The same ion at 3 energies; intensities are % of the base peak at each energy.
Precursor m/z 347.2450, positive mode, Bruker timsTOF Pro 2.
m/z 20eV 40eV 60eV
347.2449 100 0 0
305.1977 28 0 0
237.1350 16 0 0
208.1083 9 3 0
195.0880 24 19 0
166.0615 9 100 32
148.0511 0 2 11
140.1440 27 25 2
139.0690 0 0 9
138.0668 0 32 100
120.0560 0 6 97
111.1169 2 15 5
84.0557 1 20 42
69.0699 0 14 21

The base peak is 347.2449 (C19H31N4O2+) when the collision energy is low and 138.0668 (C6H8N3O+) when it is high.
adduct: [M+H]+
fragments: 305.1977 C16H25N4O2+, 237.1350 C11H17N4O2+, 195.0880 C8H11N4O2+, 166.0615 C7H8N3O2+, 148.0511 C7H6N3O+, 140.1440 C9H18N+, 138.0668 C6H8N3O+, 120.0560 C6H6N3+
formula: C19H30N4O2
smiles: CC1CCCC(N2CC(C(=O)Nc3ccnn3C(C)C)CC2=O)C1C
name: 1-(2,3-dimethylcyclohexyl)-5-oxo-N-[1-(propan-2-yl)-1H-pyrazol-5-yl]pyrrolidine-3-carboxamide
